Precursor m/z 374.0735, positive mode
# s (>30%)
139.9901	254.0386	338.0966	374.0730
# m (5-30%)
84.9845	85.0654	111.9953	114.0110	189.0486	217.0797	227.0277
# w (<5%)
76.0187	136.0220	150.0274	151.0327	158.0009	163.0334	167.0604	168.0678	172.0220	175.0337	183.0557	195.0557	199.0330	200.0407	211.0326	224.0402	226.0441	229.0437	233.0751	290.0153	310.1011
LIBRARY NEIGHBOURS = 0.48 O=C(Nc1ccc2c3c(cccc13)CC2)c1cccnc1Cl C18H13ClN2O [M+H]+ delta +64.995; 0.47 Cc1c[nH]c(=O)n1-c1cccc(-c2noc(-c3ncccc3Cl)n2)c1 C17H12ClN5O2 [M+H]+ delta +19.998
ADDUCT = [M+H]+
NEUTRAL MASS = 373.0652
CANDIDATE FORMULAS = C9H17Cl2N7O5 (-1.6 ppm), C18H16ClN3O2S (+2.8 ppm), C11H15F3N3O6P (+3.1 ppm), C14H14F3N5S2 (+5.2 ppm), C20H17Cl2NO2 (+6.9 ppm); 148 CHNOPSFCl formulas within 10 ppm
FORMULA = C18H16ClN3O2S
SMILES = O=C(c1ccncc1Cl)N(CC1CCCO1)c1nc2ccccc2s1
NAME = N-(1,3-benzothiazol-2-yl)-3-chloro-N-[(oxolan-2-yl)methyl]pyridine-4-carboxamide
INSTRUMENT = Bruker timsTOF Pro 2
COLLISION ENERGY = stepped 20/40/60 eV
CCS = 180.3
